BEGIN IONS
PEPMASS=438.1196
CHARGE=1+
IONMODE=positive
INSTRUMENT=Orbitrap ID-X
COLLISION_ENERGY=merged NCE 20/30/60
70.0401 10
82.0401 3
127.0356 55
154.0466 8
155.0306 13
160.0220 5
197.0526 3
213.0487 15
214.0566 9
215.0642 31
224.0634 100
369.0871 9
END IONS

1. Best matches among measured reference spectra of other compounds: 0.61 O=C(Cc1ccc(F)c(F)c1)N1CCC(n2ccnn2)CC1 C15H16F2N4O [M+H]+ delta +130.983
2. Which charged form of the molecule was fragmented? [M+H]+
3. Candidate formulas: C22H17F2N5OS (+0.3 ppm), C21H19ClF3N3O2 (+1.2 ppm), C16H24F5NO3S2 (+1.3 ppm), C16H20Cl2F3N7 (+3.2 ppm); 121 CHNOPSFCl formulas within 5 ppm
4. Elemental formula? C22H17F2N5OS
5. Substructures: alcohol, nitrile, benzene ring, thiazole, aryl fluoride
6. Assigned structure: c1cc(C#N)ccc1-c1csc(C(C)C(O)(Cn2cncn2)c2ccc(F)cc2F)n1
7. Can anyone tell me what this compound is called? Ravuconazole
